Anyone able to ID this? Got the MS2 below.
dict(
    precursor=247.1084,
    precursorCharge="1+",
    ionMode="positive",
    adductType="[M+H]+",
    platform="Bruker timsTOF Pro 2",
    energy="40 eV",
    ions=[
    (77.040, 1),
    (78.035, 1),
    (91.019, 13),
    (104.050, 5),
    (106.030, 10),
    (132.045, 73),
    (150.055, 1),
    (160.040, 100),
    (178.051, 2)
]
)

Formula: C13H14N2O3
Groups: amide; alcohol; benzene ring
Smiles: c1(C)nc2c(C(=O)N3CC(C)(O)C3)cccc2o1
